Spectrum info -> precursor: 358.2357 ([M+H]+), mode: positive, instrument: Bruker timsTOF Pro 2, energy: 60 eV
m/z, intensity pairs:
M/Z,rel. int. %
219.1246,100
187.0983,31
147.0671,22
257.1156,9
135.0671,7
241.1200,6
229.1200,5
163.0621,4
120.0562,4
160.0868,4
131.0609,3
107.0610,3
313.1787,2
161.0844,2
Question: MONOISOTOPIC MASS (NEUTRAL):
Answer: 357.2277
Question: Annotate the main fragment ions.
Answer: 257.1156 C12H13N6O+; 241.1200 C12H13N6+; 229.1200 C11H13N6+; 219.1246 C11H15N4O+; 187.0983 C10H11N4+; 163.0621 C7H7N4O+; 147.0671 C7H7N4+; 135.0671 C6H7N4+
Question: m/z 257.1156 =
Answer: C12H13N6O+
Question: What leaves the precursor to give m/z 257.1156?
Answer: C6H15N
Question: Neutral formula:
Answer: C18H27N7O
Question: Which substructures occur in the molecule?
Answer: methoxy, tertiary amine, pyrrolidine, pyrazole, pyrimidine
Question: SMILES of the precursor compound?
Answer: COC1CC(CN(C)C)N(c2cc(N3CCc4[nH]ncc4C3)ncn2)C1
